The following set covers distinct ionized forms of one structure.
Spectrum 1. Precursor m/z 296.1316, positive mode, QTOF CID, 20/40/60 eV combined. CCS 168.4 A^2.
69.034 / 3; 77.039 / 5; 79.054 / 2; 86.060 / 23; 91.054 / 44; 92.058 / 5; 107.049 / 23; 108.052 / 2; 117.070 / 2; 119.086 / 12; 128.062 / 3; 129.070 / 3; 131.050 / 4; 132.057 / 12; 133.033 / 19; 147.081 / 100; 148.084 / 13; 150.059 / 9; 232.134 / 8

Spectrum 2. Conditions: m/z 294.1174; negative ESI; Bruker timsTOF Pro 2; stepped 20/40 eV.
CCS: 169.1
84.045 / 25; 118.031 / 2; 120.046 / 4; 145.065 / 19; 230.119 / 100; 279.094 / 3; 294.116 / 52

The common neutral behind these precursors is 295.1243 from 296.1316 as [M+H]+, 295.1247 from 294.1174 as [M-H]-.
Molecular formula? C15H21NO3S. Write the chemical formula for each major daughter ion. from the [M-H]- precursor, 230.119 C14H16NO2-; 145.065 C10H9O-; 120.046 C7H6NO-; 84.045 C4H6NO-. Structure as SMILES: CC(CS(C)=O)C(=O)NC1CCCOc2ccccc21.
